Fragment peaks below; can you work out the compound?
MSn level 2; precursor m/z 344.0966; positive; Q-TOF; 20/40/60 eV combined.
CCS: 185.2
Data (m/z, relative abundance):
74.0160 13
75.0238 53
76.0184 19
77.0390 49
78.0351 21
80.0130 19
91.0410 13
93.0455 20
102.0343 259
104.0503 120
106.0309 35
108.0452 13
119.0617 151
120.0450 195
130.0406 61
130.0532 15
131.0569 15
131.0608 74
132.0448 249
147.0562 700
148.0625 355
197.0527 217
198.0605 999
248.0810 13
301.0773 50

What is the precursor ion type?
[M+H]+
Any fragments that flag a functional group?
77.0390 = phenyl
Based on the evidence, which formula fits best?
C16H11F2N5O2
Which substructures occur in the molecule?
nitrile; benzene ring
Putative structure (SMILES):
N#Cc1ccc(OCc2nnnn2-c2ccc(OC(F)F)cc2)cc1
Identify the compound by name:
4-({1-[4-(difluoromethoxy)phenyl]-1H-1,2,3,4-tetrazol-5-yl}methoxy)benzonitrile
